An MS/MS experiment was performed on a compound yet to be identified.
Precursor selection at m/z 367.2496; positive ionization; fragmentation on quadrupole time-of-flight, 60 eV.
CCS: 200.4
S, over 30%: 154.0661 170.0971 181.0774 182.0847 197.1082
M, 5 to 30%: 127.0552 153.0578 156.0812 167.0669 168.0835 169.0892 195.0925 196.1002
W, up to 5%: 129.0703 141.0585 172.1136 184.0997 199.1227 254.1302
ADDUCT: [M+H]+
FORMULA: C22H30N4O
RDBE: 10
GROUPS: amide, tertiary amine, aniline nitrogen, benzene ring, pyridine, pyrrolidine
NAME: 4-[5-(3-{[ethyl(methyl)amino]methyl}pyrrolidine-1-carbonyl)pyridin-3-yl]-N,N-dimethylaniline
SMILES: CCN(C)CC1CCN(C(=O)c2cncc(-c3ccc(N(C)C)cc3)c2)C1
